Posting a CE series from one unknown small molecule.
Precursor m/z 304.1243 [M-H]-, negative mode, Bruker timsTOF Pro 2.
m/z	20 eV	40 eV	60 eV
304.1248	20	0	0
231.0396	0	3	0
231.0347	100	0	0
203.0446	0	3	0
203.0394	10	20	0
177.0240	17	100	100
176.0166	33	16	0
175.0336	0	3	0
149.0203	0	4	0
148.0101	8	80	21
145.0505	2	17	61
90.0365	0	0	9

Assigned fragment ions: 231.0347 C10H7N4OS-, 145.0505 C7H5N4-. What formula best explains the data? C14H19N5OS. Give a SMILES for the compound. CCN(CC)C(=O)C(C)Sc1n[nH]c(-c2ccccn2)n1.
